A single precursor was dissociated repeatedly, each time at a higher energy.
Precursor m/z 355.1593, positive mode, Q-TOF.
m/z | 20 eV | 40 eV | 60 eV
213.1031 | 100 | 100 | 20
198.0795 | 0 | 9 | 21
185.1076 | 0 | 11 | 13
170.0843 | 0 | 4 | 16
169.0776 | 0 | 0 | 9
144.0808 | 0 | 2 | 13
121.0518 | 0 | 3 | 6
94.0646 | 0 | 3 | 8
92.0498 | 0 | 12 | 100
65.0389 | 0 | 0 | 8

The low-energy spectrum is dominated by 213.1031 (C13H13N2O+), the high-energy spectrum by 92.0498 (C6H6N+).
Ion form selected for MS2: [M+H]+
Assign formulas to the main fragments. 213.1031 C13H13N2O+; 198.0795 C12H10N2O+; 185.1076 C12H13N2+; 170.0843 C11H10N2+; 92.0498 C6H6N+
State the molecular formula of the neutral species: C19H22N4OS
Structure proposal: Cc1nc(CNC(=O)c2cc(C)n(Cc3ccccn3)c2C)sc1C
